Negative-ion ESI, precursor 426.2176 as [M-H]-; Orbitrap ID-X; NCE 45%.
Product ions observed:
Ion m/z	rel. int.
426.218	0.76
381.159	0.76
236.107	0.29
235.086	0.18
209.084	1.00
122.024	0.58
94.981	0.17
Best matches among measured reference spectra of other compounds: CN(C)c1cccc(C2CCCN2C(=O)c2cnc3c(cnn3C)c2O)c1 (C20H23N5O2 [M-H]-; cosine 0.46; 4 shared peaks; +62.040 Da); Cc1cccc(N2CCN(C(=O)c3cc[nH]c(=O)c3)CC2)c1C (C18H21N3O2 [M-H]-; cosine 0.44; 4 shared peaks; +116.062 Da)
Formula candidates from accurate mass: C14H31ClF5N7 (-0.2 ppm), C22H30ClN7 (-0.6 ppm), C27H29N3O2 (-2.6 ppm); 45 CHNOPSFCl formulas within 5 ppm
Elemental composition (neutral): C27H29N3O2
Assign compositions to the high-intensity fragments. 381.159 C25H21N2O2-, 236.107 C16H14NO-, 235.086 C15H11N2O-, 209.084 C14H11NO-
Identify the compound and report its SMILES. Cc1ccccc1C(=O)Nc1ccc(C(=O)N2CCCC(N(C)C)c3ccccc32)cc1
What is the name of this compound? Mozavaptan
